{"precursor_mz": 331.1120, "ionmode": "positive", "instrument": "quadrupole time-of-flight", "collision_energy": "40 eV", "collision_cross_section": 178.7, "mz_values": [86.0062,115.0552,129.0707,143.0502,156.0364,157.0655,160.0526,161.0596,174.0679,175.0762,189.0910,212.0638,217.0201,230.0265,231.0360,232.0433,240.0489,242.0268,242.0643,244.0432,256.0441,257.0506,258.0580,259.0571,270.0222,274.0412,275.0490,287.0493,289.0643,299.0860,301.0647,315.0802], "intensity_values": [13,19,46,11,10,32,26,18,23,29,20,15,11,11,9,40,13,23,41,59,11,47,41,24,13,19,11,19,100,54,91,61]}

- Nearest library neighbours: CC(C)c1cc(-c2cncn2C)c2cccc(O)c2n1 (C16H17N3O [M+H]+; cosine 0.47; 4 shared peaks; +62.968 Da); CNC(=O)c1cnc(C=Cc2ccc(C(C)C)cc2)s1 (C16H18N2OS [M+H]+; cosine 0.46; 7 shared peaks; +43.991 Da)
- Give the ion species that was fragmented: [M+H]+
- Elemental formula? C17H18N2O3S
- Elemental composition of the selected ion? C17H19N2O3S+
- Give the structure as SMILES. C=CCc1cc(C=Cc2ncc(C(=O)NC)s2)cc(OC)c1O
